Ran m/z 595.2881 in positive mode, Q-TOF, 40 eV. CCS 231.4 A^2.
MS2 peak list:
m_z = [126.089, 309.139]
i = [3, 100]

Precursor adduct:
[2M+Na]+
Predicted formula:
C14H20F2N2O2
Notes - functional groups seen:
alcohol, urea, benzene ring, aryl fluoride
Title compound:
1-[2-(2,3-difluorophenyl)ethyl]-3-[(2S)-1-hydroxy-3-methylbutan-2-yl]urea
Structure, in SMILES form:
CC(C)C(CO)NC(=O)NCCc1cccc(F)c1F
